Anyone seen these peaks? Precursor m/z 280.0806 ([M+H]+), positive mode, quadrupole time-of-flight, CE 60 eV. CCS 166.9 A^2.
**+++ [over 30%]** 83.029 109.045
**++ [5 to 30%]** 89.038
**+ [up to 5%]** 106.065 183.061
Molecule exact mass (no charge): 279.0729. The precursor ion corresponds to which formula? C14H15FNO2S+. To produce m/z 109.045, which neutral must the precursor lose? C7H9NO2S. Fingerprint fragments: 109.045 = fluorobenzyl. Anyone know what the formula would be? C14H14FNO2S. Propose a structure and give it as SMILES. CS(=O)(=O)c1cccc(NCc2cccc(F)c2)c1. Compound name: N-[(3-fluorophenyl)methyl]-3-methanesulfonylaniline.
